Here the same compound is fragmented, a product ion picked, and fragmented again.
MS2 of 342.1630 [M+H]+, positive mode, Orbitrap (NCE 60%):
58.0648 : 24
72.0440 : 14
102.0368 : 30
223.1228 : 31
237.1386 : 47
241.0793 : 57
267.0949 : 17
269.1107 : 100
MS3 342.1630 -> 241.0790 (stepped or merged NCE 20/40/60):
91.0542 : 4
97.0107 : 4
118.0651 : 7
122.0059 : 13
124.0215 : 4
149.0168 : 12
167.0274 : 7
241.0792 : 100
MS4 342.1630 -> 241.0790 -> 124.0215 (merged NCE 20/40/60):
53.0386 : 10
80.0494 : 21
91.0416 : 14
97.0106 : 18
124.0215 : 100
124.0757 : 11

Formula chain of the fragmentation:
C19H24N3OS+ -(C5H11NO)-> C14H13N2S+
FORMULA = C19H23N3OS
SMILES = Cc1cccc(-c2nc3c(c(SCC(=O)N(C)C)n2)CCCC3)c1
